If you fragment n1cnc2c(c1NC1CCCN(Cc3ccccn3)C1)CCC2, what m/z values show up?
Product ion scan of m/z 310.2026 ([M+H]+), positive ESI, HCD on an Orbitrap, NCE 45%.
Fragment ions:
{"ions": [[82.0648,4.4],[83.0726,4.9],[94.0648,2.1],[96.0804,2.8],[106.0647,21.3],[110.0597,2.5],[121.0757,7.4],[158.0960,3.2],[175.1227,100.0],[202.1335,90.1]]}
